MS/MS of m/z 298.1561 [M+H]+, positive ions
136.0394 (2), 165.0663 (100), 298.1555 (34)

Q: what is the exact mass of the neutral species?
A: 297.1477
Q: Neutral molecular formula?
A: C17H19N3O2
Q: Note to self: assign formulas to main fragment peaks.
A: 165.0663 C8H9N2O2+
Q: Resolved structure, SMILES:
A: Cc1nn(C)c(=O)c(C(=O)N2CC(C)c3ccccc32)c1C
Q: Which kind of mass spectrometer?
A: Bruker timsTOF Pro 2
Q: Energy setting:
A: 20 eV
Q: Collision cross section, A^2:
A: 165.5
